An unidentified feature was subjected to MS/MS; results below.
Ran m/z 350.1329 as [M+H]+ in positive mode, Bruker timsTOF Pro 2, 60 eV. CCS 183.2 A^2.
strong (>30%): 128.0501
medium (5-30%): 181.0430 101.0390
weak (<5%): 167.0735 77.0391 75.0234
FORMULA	C20H19N3OS
SMILES	C=CCN(C(=O)c1ccc2ccccc2n1)c1nc2c(s1)CCCC2
